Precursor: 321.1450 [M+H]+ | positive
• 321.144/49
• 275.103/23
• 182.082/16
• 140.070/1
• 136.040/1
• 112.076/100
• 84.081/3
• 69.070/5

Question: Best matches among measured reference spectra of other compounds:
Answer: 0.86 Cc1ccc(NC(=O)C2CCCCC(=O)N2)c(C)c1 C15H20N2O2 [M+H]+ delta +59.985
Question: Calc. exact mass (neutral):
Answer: 320.1372
Question: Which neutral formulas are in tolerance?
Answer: C16H20N2O5 (+1.6 ppm), C9H23ClF2N6S (+4.9 ppm), C7H19F3N8OS (+7.1 ppm), C13H24N2O5S (-9.0 ppm), C11H24Cl2F2N4 (+9.7 ppm); 47 CHNOPSFCl formulas within 10 ppm
Question: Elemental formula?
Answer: C16H20N2O5
Question: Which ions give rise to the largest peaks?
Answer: 275.103 C14H15N2O4+; 182.082 C9H12NO3+; 112.076 C6H10NO+
Question: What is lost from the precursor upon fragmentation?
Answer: C2H6O (ethanol) to 275.103
Question: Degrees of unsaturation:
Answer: 8
Question: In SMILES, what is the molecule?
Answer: C1CCCC(C(=O)Nc2ccc(O)c(C(=O)OCC)c2)NC1=O
Question: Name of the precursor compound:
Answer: ethyl 2-hydroxy-5-(7-oxoazepane-2-amido)benzoate
Question: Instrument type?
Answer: Bruker timsTOF Pro 2
Question: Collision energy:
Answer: 20 eV
Question: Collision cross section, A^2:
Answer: 179.8
